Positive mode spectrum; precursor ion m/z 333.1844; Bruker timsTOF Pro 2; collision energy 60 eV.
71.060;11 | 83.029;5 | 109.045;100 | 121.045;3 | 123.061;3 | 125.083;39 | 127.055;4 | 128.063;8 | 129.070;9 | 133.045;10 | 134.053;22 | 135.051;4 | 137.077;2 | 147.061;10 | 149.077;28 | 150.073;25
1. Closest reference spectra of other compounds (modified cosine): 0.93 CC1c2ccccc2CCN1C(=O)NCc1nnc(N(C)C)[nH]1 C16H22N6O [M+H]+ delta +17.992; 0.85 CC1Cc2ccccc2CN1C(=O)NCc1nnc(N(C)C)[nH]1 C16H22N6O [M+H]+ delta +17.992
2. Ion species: [M+H]+
3. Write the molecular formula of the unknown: C16H21FN6O
4. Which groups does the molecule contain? urea; benzene ring; aryl fluoride
5. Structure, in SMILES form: CC1c2ccc(F)cc2CCN1C(=O)NCc1nnc(N(C)C)[nH]1
